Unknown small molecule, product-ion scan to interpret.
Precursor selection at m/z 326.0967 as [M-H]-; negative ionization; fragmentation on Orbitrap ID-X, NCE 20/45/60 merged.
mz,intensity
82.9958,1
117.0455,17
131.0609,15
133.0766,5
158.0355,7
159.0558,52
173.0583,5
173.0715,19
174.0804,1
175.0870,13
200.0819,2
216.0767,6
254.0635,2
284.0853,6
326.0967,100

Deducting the [M-H]- adduct from the precursor gives 326.0967 + 1.0073 = 327.1040 Da.
Mass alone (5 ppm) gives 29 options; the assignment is C17H17N3O2S, error -0.5 ppm, RDBE 11.
Reading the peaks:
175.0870 C10H11N2O-, loss of C7H5NOS
173.0715 C10H9N2O-, loss of C7H7NOS
159.0558 C9H7N2O-, loss of C8H9NOS
131.0609 C8H7N2-, loss of C9H9NO2S
117.0455 C7H5N2-, loss of C10H11NO2S
Solution: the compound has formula C17H17N3O2S and SMILES CC(=O)Nc1ccc(C2=NN(C(C)=O)C(c3cccs3)C2)cc1.
Caveat: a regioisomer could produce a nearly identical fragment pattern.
